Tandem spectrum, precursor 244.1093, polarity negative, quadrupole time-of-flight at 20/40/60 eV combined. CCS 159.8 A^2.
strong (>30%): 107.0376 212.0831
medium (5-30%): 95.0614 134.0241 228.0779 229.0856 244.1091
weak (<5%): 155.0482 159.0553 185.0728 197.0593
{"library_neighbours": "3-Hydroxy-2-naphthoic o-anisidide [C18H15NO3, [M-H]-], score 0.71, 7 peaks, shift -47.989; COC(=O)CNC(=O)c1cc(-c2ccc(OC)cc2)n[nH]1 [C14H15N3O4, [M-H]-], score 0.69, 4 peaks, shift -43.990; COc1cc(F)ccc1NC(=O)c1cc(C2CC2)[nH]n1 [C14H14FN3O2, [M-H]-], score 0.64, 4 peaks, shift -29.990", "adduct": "[M-H]-", "formula": "C13H15N3O2", "fragments": "228.0779 C12H10N3O2-; 212.0831 C12H10N3O-; 107.0376 C6H5NO-", "neutral_losses": "CH4O (methanol) to 212.0831", "rdbe": "8", "name": "3-ethyl-N-(2-methoxyphenyl)-1H-pyrazole-5-carboxamide", "smiles": "CCc1cc(C(=O)Nc2ccccc2OC)[nH]n1"}
